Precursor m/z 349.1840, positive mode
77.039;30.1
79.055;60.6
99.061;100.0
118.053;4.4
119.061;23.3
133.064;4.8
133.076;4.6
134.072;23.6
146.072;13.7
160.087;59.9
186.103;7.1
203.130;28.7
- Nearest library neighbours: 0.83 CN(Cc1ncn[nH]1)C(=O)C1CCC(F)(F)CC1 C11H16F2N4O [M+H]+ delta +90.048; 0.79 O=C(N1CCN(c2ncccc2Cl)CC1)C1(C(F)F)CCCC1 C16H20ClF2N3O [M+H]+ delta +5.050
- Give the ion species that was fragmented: [M+H]+
- Formula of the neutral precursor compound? C18H22F2N4O
- SMILES: O=C(C1CCC(F)(F)CC1)N1CCN(c2nc3ccccc3[nH]2)CC1
- MS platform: Bruker timsTOF Pro 2
- Which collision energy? 60 eV
- CCS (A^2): 186.3
